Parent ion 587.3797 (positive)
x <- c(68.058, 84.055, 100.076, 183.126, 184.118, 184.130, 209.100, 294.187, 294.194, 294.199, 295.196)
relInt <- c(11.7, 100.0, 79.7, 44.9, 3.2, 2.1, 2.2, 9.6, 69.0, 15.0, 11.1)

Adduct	[2M+H]+
Neutral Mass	293.1852
Formula	C14H23N5O2
Smiles	CCC1CC1NC(=O)N1CC(OC)CC1c1nncn1C
Name	(2S,4R)-N-[(1R,2R)-2-ethylcyclopropyl]-4-methoxy-2-(4-methyl-4H-1,2,4-triazol-3-yl)pyrrolidine-1-carboxamide
Instrument	Bruker timsTOF Pro 2
Collision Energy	stepped 20/40/60 eV
Ccs	241.2
